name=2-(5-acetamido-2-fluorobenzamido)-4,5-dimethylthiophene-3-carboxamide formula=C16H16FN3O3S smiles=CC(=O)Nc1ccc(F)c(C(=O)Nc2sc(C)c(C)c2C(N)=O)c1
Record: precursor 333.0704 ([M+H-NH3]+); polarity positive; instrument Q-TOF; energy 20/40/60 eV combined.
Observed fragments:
{"peak_list": [[83.0295, 20], [110.0406, 36], [111.0247, 11], [138.0354, 11], [139.0198, 5], [152.0511, 10], [180.0463, 100], [333.0712, 81]]}
